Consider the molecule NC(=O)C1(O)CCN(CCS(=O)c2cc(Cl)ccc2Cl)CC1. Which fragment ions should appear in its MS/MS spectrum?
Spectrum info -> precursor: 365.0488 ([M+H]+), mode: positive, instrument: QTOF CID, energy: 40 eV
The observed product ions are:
[71.0741 4](C4H9N+) [98.0612 10](C5H8NO+) [99.0686 9](C5H9NO+) [110.0612 2](C6H8NO+) [112.0772 3](C6H10NO+) [125.0721 5](C6H9N2O+) [126.0795 12](C6H10N2O+) [126.0924 66](C7H12NO+) [144.0910 2](C6H12N2O2+) [157.0979 16](C7H13N2O2+) [171.1138 100](C8H15N2O2+)
